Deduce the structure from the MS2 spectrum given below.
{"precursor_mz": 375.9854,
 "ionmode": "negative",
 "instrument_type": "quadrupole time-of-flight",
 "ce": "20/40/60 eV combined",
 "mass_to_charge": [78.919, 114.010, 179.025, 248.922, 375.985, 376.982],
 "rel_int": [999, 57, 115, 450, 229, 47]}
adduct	[M-H]-
formula	C13H16BrNO5S
groups	carboxylic acid, methoxy, sulfonamide, benzene ring, piperidine, aryl bromide
smiles	COc1ccc(S(=O)(=O)N2CCCCC2C(=O)O)c(Br)c1
